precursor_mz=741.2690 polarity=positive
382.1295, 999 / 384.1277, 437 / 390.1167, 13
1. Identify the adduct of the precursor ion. [2M+Na]+
2. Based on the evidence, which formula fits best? C19H22ClN3O2
3. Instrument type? Bruker timsTOF Pro 2
4. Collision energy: 20 eV
5. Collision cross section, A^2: 273.3
